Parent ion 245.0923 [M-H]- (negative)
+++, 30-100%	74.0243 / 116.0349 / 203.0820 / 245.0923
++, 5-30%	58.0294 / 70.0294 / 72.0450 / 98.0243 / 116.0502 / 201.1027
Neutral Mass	246.1004
Formula	C13H14N2O3
Fragments	203.0820 C11H11N2O2-; 201.1027 C12H13N2O-; 116.0349 C4H6NO3-; 74.0243 C2H4NO2-; 70.0294 C3H4NO-
Rdbe	8
Smiles	CC(=O)NC(Cc1c[nH]c2ccccc12)C(=O)O
Name	N-Acetyl-L-tryptophan
Instrument	Orbitrap ID-X
Collision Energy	NCE 20%
